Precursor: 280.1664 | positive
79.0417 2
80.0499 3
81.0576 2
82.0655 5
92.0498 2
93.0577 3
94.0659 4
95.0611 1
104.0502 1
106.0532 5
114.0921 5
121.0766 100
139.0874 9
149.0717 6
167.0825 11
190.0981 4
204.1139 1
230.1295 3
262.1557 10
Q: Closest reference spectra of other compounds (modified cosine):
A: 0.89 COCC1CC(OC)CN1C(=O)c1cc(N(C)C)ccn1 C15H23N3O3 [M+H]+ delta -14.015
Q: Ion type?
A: [M+H]+
Q: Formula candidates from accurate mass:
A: C14H21N3O3 (+3.0 ppm), C12H23F2N3S (+3.8 ppm), C14H21F4N (-6.8 ppm), C14H24ClF2N (+9.3 ppm), C9H19F2N7O (-10.0 ppm); 12 CHNOPSFCl formulas within 10 ppm
Q: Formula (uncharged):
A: C14H21N3O3
Q: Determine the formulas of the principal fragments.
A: 262.1557 C14H20N3O2+; 149.0717 C8H9N2O+; 121.0766 C7H9N2+; 106.0532 C6H6N2+; 82.0655 C5H8N+
Q: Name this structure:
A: [(2S,4S)-1-[4-(dimethylamino)pyridine-2-carbonyl]-4-methoxypyrrolidin-2-yl]methanol
Q: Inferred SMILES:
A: COC1CC(CO)N(C(=O)c2cc(N(C)C)ccn2)C1
Q: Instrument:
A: Bruker timsTOF Pro 2
Q: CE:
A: 40 eV
Q: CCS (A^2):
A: 165.0
